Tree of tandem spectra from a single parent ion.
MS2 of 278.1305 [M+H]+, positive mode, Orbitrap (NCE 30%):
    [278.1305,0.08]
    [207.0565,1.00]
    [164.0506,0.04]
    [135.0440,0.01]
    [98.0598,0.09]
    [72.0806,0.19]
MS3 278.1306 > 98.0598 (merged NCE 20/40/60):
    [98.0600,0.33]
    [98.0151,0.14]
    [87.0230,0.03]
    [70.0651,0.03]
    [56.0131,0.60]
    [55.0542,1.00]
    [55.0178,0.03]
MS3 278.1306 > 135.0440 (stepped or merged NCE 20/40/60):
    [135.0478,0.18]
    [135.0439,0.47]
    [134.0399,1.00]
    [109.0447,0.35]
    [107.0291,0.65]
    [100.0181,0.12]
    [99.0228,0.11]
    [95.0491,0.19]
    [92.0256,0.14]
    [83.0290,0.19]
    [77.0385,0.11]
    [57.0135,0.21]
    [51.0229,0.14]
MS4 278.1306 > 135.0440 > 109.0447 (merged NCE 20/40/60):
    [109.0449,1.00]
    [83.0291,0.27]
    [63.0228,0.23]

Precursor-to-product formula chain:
C14H17FN3O2+ -(C9H9FN2O)-> C5H8NO+
FORMULA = C14H16FN3O2
SMILES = O=C1NCCc2c1ccc(NC(=O)N1CCCC1)c2F
